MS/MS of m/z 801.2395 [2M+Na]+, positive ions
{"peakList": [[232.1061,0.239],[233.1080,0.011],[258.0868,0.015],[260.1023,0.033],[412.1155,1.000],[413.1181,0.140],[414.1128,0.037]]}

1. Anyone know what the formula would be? C18H20ClN5O3
2. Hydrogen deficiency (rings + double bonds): 11
3. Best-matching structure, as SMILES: O=C(CN1CCCC(c2nc(-c3ccc(Cl)cc3)no2)C1)N1CCNC1=O
4. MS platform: Bruker timsTOF Pro 2
5. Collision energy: 60 eV
6. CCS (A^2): 263.5
